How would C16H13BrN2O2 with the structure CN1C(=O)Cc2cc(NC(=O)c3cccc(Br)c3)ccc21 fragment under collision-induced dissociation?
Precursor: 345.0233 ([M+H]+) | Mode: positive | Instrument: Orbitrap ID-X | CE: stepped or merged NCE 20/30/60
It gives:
#MZ, Height, label
161.071, 123, C9H9N2O+
172.959, 184, 
182.944, 779, C7H4BrO+
345.023, 1000, C16H14BrN2O2+
